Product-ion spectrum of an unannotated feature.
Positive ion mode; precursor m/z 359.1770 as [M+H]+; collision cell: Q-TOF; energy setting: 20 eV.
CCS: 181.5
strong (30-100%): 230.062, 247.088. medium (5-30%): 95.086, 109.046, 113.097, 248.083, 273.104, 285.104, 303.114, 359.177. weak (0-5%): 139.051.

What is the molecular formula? C20H23FN2O3. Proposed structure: CC1(C)CC(NC(=O)c2cccnc2OCc2ccccc2F)CCO1. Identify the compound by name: N-(2,2-dimethyloxan-4-yl)-2-[(2-fluorophenyl)methoxy]pyridine-3-carboxamide.
